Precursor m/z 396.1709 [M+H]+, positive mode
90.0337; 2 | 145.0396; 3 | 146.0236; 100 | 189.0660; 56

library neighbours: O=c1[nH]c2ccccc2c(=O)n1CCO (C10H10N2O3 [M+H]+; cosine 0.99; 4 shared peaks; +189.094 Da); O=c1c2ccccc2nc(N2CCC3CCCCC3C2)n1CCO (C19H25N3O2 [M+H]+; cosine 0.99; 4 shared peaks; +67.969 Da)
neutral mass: 395.1645
candidate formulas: C18H31Cl2NO4 (+1.5 ppm), C22H25ClF3N (+2.2 ppm), C22H22FN3O3 (-2.3 ppm), C17H25F4N3OS (-4.6 ppm); 51 CHNOPSFCl formulas within 5 ppm
formula: C22H22FN3O3
smiles: O=C(c1ccc(F)cc1)C1CCN(CCn2c(=O)[nH]c3ccccc3c2=O)CC1
name: Ketanserin
instrument: Orbitrap ID-X
collision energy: NCE 60%
